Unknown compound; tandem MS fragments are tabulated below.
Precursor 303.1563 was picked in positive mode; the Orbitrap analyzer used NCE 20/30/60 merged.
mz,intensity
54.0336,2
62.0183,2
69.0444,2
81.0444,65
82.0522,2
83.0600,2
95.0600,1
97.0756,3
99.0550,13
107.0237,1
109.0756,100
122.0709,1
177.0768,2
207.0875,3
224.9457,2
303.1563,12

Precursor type [M+H]+; M(neutral) = 303.1563 - 1.0073 = 302.1490 Da.
Against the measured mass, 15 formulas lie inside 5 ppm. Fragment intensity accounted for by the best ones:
C14H18N6O2 -0.3 ppm, 98%
C14H26N2OS2 +1.2 ppm, 98%
C11H19FN6O3 -4.1 ppm, 96%
Tie-break: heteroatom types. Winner C14H18N6O2 (-0.3 ppm, RDBE 9); runner-up C14H26N2OS2 needs more element kinds.
Identify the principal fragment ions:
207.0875 C9H11N4O2+, loss of C5H8N2
109.0756 C6H9N2+, loss of C8H10N4O2
97.0756 C5H9N2+, loss of C9H10N4O2
81.0444 C4H5N2+, loss of C10H14N4O2
Structural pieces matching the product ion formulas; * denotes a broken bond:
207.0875 *CN(CCO)c1ncnc2onc(C)c12
109.0756 *Cc1ccnn1CC
97.0756 *c1ccnn1CC
Taken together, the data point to CCn1nccc1CN(CCO)c1ncnc2onc(C)c12 (C14H18N6O2).
